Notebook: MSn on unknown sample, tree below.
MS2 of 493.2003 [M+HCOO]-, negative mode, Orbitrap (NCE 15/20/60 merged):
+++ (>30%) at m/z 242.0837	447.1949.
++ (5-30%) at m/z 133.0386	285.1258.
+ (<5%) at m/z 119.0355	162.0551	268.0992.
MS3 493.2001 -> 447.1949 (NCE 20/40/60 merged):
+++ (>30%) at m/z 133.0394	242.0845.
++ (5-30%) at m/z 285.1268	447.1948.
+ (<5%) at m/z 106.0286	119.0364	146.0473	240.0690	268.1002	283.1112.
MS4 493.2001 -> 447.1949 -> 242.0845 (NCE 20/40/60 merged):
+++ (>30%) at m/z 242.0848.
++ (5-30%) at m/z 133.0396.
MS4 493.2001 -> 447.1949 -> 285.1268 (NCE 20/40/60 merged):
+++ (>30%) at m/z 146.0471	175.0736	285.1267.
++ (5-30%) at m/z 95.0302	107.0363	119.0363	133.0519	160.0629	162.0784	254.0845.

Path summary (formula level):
C25H26FN6O4- -(CH2O2)-> C24H24FN6O2- -(C12H15NO2)-> C12H9FN5-
C25H26FN6O4- -(CH2O2)-> C24H24FN6O2- -(C10H10O2)-> C14H14FN6-
Formula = C24H25FN6O2
Smiles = c1(NCc2ccc(F)cc2)ncnc2c1cnn2CCNC(=O)c1ccc(OC(C)C)cc1
